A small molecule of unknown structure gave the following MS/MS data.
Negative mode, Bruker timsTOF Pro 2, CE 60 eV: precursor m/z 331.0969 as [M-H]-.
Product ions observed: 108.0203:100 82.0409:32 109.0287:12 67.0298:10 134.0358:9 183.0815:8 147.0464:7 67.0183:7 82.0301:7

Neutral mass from [M-H]-: 331.0969 + 1.0073 = 332.1042 Da.
formula_candidates=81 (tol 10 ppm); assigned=C16H17ClN4O2; error=+0.5 ppm; rdbe=10
Consistent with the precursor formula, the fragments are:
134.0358 C6H4N3O-, loss of C10H12ClNO
108.0203 C4H2N3O-, loss of C12H14ClNO
82.0409 C3H4N3-, loss of C13H12ClNO2
82.0301 C4H4NO-, loss of C12H12ClN3O
67.0298 C3H3N2-, loss of C13H13ClN2O2
67.0183 C4H3O-, loss of C12H13ClN4O
Pretty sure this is Cc1ccc(C(=O)N2CCC(C(=O)Nc3cn[nH]c3)C2)c(Cl)c1 - formula checks out as C16H17ClN4O2.
